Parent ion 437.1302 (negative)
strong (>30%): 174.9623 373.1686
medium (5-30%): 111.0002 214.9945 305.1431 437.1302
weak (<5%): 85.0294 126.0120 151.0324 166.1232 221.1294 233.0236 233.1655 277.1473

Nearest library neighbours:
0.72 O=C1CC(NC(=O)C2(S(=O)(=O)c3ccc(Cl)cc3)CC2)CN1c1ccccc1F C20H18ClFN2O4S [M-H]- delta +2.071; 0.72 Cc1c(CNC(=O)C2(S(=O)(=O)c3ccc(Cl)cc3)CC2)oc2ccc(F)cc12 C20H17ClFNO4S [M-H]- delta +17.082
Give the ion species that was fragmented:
[M-H]-
Formulas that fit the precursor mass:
C20H29Cl2FO5 (-0.3 ppm), C21H27ClN2O4S (-1.2 ppm), C13H30N2O10S2 (+7.5 ppm), C14H20F6N4O5 (+8.4 ppm), C11H28Cl2N8O4S (+9.9 ppm); 259 CHNOPSFCl formulas within 10 ppm
Deduce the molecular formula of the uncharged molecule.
C21H27ClN2O4S
Which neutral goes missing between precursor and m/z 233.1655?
C7H5ClO3S
How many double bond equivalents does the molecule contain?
9
Detected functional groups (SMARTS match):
amide, lactam, sulfone, benzene ring, aryl chloride
What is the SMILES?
O=C1C(NC(=O)C2(S(=O)(=O)c3ccc(Cl)cc3)CC2)CCCN1C1CCCCC1
Proposed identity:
1-(4-chlorobenzenesulfonyl)-N-(1-cyclohexyl-2-oxopiperidin-3-yl)cyclopropane-1-carboxamide
MS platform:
Bruker timsTOF Pro 2
Which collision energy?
20/40/60 eV combined
Collision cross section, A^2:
200.4
